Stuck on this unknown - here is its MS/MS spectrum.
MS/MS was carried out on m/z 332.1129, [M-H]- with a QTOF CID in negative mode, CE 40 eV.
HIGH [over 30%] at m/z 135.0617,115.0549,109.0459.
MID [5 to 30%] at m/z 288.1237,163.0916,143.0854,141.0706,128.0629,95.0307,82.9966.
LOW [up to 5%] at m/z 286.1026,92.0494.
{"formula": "C18H20FNO2S", "smiles": "c1ccc(F)c(CC2CCN(Cc3ccsc3C(=O)O)CC2)c1"}
